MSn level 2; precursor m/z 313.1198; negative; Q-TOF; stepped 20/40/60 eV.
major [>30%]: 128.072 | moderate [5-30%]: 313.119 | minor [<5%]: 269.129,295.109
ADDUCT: [M-H]-
FORMULA: C17H18N2O4
FRAGMENTS: 269.129 C16H17N2O2-, 128.072 C6H10NO2-
SMILES: O=C(O)C1CCCCN1C(=O)Cc1coc(-c2ccccc2)n1
NAME: 1-[2-(2-phenyl-1,3-oxazol-4-yl)acetyl]piperidine-2-carboxylic acid
